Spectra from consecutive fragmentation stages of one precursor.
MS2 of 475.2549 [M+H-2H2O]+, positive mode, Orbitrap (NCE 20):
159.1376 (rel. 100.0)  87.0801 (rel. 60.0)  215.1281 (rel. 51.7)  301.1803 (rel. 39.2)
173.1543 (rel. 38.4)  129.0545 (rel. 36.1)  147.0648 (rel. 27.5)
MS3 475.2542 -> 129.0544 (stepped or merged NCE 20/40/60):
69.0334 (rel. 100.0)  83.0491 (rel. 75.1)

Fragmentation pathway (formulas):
C23H39O10+ -(C17H30O7)-> C6H9O3+
formula	C23H42O12
smiles	CCC(C)C(O)C(=O)OC(C(=O)OC(C(=O)OCC(O)C(O)C(O)C(O)CO)C(C)CC)C(C)C
